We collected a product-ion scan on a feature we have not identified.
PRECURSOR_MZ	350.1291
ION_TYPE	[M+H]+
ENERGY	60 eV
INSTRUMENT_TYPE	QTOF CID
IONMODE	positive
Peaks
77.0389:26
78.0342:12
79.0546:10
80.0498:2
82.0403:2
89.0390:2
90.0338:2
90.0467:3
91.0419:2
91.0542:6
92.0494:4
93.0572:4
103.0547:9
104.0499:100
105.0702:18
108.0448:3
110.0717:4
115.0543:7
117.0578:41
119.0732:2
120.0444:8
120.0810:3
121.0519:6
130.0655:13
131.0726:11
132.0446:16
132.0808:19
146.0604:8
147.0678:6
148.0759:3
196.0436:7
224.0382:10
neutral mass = 349.1209
precursor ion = C15H20N5O3S+
formula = C15H19N5O3S
smiles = CCn1cnnc1CNC(=O)c1cccc(N2CCCS2(=O)=O)c1
name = 3-(1,1-dioxo-1lambda6,2-thiazolidin-2-yl)-N-[(4-ethyl-4H-1,2,4-triazol-3-yl)methyl]benzamide
